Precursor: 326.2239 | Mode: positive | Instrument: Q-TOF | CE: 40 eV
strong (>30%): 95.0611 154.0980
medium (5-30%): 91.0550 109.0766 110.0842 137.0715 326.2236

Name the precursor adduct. [M+H]+
Monoisotopic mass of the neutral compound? 325.2154
Write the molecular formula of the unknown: C20H27N3O
Which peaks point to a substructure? 91.0550 = benzyl/tropylium
Predicted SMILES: Cn1cncc1CCC(=O)NC1(Cc2ccccc2)CCCCC1
